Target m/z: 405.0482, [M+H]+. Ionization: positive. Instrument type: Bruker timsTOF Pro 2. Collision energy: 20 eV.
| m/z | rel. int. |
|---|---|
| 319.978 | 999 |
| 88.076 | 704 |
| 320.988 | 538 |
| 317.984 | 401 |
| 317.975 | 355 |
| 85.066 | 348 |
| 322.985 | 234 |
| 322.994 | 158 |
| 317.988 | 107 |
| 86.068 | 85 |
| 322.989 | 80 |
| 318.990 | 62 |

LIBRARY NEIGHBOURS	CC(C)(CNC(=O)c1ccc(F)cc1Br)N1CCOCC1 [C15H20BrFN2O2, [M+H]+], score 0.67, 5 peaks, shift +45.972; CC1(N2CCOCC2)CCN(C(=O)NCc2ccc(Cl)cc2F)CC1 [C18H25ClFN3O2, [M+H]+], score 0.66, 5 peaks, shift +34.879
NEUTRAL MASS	404.0405
FORMULA	C15H21BrN2O4S
PRECURSOR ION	C15H22BrN2O4S+
SMILES	CC(C)CC(=O)Nc1ccc(Br)cc1S(=O)(=O)N1CCOCC1
